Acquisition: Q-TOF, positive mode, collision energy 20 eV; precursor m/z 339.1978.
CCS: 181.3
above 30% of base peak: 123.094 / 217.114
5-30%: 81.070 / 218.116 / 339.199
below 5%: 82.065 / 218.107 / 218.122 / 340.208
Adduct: [M+H-H2O]+
Formula: C20H25FN4O
Smiles: CC1(C)CN(C(=O)CC2(CN)CC2)C1c1nccn1-c1cccc(F)c1
